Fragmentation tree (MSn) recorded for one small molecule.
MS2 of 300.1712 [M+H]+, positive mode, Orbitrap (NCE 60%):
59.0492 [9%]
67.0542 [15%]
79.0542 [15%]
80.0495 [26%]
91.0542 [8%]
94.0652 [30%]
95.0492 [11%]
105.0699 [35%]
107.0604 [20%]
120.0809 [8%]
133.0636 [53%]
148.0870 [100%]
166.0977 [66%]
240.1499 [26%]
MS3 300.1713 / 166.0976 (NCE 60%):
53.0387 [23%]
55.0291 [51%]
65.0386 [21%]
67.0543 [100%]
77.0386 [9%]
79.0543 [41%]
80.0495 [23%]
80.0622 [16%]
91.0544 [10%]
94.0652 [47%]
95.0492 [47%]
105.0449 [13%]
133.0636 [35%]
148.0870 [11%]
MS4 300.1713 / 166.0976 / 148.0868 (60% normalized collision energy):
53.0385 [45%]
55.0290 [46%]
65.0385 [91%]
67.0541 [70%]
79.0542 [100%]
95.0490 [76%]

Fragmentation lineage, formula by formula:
C17H22N3O2+, minus C9H10O gives C8H12N3O+, minus H2O gives C8H10N3+
formula	C17H21N3O2
smiles	COC(=O)C1CCc2nnc(Cc3ccccc3C)n2CC1
